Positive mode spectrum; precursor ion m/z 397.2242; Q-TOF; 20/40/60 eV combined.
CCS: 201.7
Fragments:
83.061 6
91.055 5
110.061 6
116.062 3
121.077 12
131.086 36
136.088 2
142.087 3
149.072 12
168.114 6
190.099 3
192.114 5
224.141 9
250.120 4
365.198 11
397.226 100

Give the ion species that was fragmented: [M+H]+. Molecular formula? C22H28N4O3. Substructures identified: amide, lactam, methoxy, benzene ring, imidazole. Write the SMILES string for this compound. COCCN1C(=O)CC(C(=O)NCc2ccc3c(c2)CCC3)C1c1nccn1C.
